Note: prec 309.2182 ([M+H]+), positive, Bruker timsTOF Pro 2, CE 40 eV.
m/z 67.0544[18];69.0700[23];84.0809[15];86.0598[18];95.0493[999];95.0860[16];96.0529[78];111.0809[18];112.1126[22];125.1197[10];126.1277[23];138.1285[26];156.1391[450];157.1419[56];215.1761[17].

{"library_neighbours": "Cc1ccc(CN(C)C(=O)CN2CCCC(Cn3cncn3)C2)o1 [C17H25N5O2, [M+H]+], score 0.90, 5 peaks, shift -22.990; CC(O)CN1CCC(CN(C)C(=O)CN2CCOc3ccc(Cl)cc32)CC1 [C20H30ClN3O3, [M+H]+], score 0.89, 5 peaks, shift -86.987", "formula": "C17H28N2O3", "precursor_ion": "C17H29N2O3+", "fragments": "156.1391 C9H18NO+, 95.0493 C6H7O+", "smiles": "CCCC1(CO)CCN(CC(=O)N(C)Cc2ccc(C)o2)C1"}
